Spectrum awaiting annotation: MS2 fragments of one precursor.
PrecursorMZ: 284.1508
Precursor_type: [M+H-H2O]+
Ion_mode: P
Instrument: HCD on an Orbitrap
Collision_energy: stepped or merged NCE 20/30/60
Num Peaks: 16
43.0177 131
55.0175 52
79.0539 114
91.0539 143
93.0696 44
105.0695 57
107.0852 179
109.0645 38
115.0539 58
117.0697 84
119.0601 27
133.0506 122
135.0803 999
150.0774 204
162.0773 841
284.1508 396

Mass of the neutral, [M+H-H2O]+ basis: 284.1508 + 17.0033 = 301.1541 Da
Only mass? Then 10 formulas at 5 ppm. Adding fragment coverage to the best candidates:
C7H21ClFN9O -0.2 ppm, 45%
C15H19N5O2 +0.7 ppm, 100%
C12H20FN5O3 -3.1 ppm, 100%
C13H24N3O3P -4.8 ppm, 62%
Tied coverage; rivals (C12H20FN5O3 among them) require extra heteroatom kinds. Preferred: C15H19N5O2, +0.7 ppm, RDBE 9.
Taking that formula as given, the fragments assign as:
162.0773 C7H8N5+, loss of C8H10O
150.0774 C6H8N5+, loss of C9H10O
135.0803 C9H11O+, loss of C6H7N5
133.0506 C6H5N4+, loss of C9H13NO
107.0852 C8H11+, loss of C7H7N5O
91.0539 C7H7+, loss of C8H11N5O
43.0177 C2H3O+, loss of C13H15N5
Formula C15H19N5O2 - structure Cc1cc(C(O)CCNc2ncnc3c2ncn3C)c(C)o1.
